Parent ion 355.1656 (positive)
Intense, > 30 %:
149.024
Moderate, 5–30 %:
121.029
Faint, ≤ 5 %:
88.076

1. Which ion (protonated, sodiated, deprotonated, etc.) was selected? [M+H]+
2. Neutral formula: C20H22N2O4
3. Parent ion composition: C20H23N2O4+
4. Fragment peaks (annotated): 149.024 C8H5O3+, 121.029 C7H5O2+
5. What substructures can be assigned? carboxylic acid; amide; tertiary amine; benzene ring; morpholine
6. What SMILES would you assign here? O=C(O)c1cccc(C(=O)NCC(c2ccccc2)N2CCOCC2)c1
7. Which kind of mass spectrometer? Bruker timsTOF Pro 2
8. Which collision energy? 40 eV
9. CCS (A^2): 188.7
